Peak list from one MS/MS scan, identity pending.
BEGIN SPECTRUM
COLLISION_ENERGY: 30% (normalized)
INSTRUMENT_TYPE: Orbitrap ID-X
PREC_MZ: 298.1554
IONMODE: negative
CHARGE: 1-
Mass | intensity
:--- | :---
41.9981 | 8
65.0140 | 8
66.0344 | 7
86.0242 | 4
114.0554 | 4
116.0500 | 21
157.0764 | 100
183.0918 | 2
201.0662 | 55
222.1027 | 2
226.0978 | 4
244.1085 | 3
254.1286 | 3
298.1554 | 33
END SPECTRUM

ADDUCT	[M-H]-
NEUTRAL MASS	299.1634
PRECURSOR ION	C17H20N3O2-
FRAGMENTS	254.1286 C15H16N3O-, 226.0978 C13H12N3O-, 157.0764 C10H9N2-, 114.0554 C5H8NO2-, 86.0242 C3H4NO2-, 66.0344 C4H4N-, 65.0140 C3HN2-, 41.9981 CNO-
DIAGNOSTIC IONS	41.9981 = cyanate
FORMULA	C17H21N3O2
RDBE	9
GROUPS	amide, benzene ring, morpholine, pyrazole
SMILES	CCC1CN(C(=O)c2cc(Cc3ccccc3)[nH]n2)CCO1
